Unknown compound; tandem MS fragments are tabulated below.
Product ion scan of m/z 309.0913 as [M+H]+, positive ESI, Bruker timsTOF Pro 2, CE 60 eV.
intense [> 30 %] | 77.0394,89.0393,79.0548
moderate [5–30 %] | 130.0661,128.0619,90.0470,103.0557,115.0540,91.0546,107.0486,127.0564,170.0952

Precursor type [M+H]+; M(neutral) = 309.0913 - 1.0073 = 308.0840 Da.
65 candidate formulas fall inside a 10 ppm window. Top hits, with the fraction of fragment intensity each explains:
C14H14ClFN4O 0.0 ppm, 100%
C15H12N6S -1.3 ppm, 100%
C9H11F3N6O3 -1.5 ppm, 100%
C12H10F2N6O2 +2.3 ppm, 100%
C14H16N2O4S +3.1 ppm, 100%
Coverage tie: C14H16N2O4S and C15H12N6S. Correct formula C14H16N2O4S, mass error +3.1 ppm, RDBE 8.
Interpretation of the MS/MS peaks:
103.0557 C8H7+, loss of C6H10N2O4S
90.0470 C7H6+, loss of C7H11N2O4S
89.0393 C7H5+, loss of C7H12N2O4S
79.0548 C6H7+, loss of C8H10N2O4S
77.0394 C6H5+, loss of C8H12N2O4S; phenyl
Portions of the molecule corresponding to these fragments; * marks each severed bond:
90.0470 *Cc1cccc(*)c1
89.0393 *Cc1cccc(*)c1
79.0548 *c1cccc(*)c1
77.0394 *c1cccc(*)c1
Final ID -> C=CCN(CCC#N)S(=O)(=O)c1cccc(CC(=O)O)c1 | C14H16N2O4S
